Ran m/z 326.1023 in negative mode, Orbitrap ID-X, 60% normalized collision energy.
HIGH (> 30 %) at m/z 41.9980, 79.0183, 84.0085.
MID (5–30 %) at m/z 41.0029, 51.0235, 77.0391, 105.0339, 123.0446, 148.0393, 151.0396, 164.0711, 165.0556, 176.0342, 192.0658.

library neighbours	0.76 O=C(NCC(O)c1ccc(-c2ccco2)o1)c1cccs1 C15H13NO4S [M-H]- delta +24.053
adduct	[M-H]-
neutral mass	327.1107
candidate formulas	C13H26ClNO2S2 (+0.7 ppm), C8H19Cl2N9O (+1.9 ppm), C18H17NO5 (-3.4 ppm); 29 CHNOPSFCl formulas within 5 ppm
formula	C18H17NO5
fragments	84.0085 C3H2NO2-; 79.0183 C5H3O-; 41.9980 CNO-
smiles	COc1cccc(C(=O)NCC(O)c2ccc(-c3ccco3)o2)c1
